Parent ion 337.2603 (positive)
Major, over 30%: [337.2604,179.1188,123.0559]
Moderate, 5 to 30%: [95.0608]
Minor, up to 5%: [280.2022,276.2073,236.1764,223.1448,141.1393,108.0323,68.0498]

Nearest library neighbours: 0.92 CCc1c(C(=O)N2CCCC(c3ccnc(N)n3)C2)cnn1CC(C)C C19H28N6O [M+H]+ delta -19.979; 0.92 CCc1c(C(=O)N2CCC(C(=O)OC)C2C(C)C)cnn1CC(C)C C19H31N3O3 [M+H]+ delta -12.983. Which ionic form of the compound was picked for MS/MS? [M+H]+. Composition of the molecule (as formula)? C18H32N4O2. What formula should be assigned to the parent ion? C18H33N4O2+. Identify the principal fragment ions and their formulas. 179.1188 C10H15N2O+; 123.0559 C6H7N2O+; 95.0608 C5H7N2+. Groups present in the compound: amide; alcohol; tertiary amine; piperazine; pyrazole. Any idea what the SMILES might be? CCc1c(C(=O)N2CC(C)N(CCO)C(C)C2)cnn1CC(C)C. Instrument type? Bruker timsTOF Pro 2. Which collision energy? stepped 20/40/60 eV. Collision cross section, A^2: 190.3.
